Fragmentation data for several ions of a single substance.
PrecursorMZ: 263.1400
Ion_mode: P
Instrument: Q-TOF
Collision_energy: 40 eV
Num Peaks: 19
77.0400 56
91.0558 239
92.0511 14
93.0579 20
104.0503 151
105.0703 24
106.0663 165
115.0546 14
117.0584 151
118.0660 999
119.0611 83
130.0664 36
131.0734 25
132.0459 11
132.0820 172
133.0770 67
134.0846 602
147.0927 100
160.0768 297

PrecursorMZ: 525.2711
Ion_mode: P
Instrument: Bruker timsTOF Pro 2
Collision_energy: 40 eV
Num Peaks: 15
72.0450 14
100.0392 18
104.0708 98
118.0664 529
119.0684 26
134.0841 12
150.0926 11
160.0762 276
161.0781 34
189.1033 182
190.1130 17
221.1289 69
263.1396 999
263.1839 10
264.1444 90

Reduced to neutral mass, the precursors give 262.1327 from 263.1400 as [M+H]+; 262.1319 from 525.2711 as [2M+H]+.
{"formula": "C14H18N2O3", "fragments": "from the [M+H]+ precursor, 160.0768 C10H10NO+, 134.0846 C8H10N2+, 132.0820 C9H10N+, 118.0660 C8H8N+, 91.0558 C7H7+", "smiles": "CCOC(=O)CNC1CC(=O)N(c2ccccc2)C1"}
